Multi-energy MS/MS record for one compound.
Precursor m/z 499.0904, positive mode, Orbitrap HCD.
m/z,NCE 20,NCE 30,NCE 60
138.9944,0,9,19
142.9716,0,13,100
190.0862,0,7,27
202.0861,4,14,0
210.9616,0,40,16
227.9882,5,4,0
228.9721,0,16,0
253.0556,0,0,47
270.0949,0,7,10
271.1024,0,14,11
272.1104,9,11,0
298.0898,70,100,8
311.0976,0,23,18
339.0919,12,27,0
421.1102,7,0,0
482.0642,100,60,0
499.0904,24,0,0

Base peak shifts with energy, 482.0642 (C25H21ClNO3S2+) first, then 142.9716 (C6H4ClS+) at the top of the ramp.
adduct	[M+H]+
fragments	482.0642 C25H21ClNO3S2+, 298.0898 C17H16NO2S+, 272.1104 C16H18NOS+, 210.9616 C9H4ClO2S+, 202.0861 C12H12NO2+, 142.9716 C6H4ClS+
formula	C25H23ClN2O3S2
name	GNE-140
smiles	O=C1NC(c2ccc(N3CCOCC3)cc2)(c2ccsc2)CC(O)=C1Sc1ccccc1Cl
